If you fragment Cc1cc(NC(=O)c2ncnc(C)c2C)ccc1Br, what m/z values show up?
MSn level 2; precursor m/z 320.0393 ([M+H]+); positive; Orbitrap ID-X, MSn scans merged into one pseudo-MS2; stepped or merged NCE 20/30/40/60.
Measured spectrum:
53.0385:48;66.0336:98;
80.0493:24;90.0464:23 "C7H6+";
107.0601:61 "C6H7N2+";135.0551:13 "C7H7N2O+";
168.9647:13 "C7H6Br+";195.9756:15 "C8H7BrN+";
302.0289:100 "C14H13BrN3+";320.0392:79 "C14H15BrN3O+"
